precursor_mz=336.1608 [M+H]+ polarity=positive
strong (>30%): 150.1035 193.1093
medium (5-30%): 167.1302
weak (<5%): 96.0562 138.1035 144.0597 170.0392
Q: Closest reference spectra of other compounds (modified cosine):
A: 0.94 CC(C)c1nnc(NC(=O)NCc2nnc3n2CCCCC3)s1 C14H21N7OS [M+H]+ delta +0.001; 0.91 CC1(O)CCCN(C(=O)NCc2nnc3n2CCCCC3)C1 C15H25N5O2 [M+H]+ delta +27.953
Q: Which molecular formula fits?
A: C14H21N7OS
Q: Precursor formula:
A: C14H22N7OS+
Q: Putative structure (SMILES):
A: CCCc1nnc(NC(=O)NCc2nnc3n2CCCCC3)s1
Q: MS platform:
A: Bruker timsTOF Pro 2
Q: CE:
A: 40 eV
Q: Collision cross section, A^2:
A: 185.6
